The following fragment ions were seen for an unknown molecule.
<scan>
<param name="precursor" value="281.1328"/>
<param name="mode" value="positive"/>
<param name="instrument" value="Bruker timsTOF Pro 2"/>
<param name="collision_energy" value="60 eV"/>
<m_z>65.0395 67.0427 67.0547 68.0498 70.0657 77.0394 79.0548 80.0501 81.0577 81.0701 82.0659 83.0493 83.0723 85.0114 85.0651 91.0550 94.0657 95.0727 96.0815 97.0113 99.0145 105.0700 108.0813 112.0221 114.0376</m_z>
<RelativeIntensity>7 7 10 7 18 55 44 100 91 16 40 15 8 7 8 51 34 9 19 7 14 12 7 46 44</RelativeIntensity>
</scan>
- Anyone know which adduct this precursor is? [M+H]+
- Give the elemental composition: C14H20N2O2S
- Enter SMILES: c1(C)cscc1NC(=O)NC1(C2CCCCO2)CC1
